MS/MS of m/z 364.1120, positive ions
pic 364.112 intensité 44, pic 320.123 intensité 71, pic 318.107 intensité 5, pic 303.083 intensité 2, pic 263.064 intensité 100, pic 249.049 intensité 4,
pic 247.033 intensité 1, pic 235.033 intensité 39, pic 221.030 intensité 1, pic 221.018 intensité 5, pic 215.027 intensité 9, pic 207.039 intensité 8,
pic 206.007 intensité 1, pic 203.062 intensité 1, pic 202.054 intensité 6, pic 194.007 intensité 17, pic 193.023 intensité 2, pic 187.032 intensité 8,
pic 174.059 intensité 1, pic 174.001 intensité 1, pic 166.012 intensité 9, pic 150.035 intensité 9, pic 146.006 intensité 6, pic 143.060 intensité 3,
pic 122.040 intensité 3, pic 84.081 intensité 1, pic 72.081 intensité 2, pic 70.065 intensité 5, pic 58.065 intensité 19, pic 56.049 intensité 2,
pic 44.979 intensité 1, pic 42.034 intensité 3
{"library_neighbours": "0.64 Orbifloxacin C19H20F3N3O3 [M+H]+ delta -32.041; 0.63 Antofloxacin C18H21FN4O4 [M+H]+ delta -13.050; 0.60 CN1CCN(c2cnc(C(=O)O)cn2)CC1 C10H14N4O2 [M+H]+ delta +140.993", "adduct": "[M+H]+", "neutral_mass": "363.1053", "candidate_formulas": "C28H13N (-0.2 ppm), C13H17N9S2 (-0.3 ppm), C17H18FN3O3S (-1.6 ppm), C13H27Cl2NO4S (+2.6 ppm), C19H22ClNO2S (-3.5 ppm); 53 CHNOPSFCl formulas within 5 ppm", "formula": "C17H18FN3O3S", "smiles": "CN1CCN(c2c(F)cc3c(=O)c(C(=O)O)cn4c3c2SCC4)CC1", "name": "Rufloxacin", "instrument": "Orbitrap ID-X, MSn scans merged into one pseudo-MS2", "collision_energy": "stepped or merged NCE 20/30/40/60"}
